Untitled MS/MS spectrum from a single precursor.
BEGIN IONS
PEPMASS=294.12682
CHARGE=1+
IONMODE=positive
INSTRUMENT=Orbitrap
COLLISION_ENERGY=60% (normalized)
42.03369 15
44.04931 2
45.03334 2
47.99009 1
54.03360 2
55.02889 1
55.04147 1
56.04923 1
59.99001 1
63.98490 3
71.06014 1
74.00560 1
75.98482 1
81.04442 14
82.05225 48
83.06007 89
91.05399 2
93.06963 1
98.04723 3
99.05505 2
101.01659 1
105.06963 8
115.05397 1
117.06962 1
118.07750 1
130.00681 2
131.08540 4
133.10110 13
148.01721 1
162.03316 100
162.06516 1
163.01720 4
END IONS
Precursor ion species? [M+H]+
Molecular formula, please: C14H19N3O2S
Putative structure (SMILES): Cc1cc(C)cc(C(C)NS(=O)(=O)c2cn(C)cn2)c1
